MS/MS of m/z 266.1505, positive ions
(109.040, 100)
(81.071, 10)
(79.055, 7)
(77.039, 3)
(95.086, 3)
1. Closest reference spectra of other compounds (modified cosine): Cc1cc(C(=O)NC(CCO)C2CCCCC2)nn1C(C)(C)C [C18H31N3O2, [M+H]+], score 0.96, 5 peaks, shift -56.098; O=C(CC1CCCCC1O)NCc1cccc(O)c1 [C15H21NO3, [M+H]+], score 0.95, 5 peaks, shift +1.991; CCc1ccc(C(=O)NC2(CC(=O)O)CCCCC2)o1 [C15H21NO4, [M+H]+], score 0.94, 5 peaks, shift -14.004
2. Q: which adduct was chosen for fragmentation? [M+H]+
3. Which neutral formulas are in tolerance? C13H19N3O3 (+2.2 ppm), C8H20ClN7O (+5.4 ppm), C7H20N7O2P (+6.1 ppm); 10 CHNOPSFCl formulas within 10 ppm
4. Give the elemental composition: C13H19N3O3
5. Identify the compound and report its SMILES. Cc1cc(C(=O)NC2(CC(=O)O)CCCCC2)n[nH]1
6. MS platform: Bruker timsTOF Pro 2
7. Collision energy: 60 eV
8. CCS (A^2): 160.1
